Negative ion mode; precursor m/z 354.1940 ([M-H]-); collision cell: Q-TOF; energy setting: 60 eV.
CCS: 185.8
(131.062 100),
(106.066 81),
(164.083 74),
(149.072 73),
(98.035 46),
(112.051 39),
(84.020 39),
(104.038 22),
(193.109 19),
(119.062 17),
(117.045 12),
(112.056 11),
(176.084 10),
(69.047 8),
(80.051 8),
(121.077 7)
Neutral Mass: 355.2008
Formula: C19H25N5O2
Smiles: CCn1c(C2C(C3CC3)CCN2C(=O)c2[nH]ccc2C2CC2)n[nH]c1=O
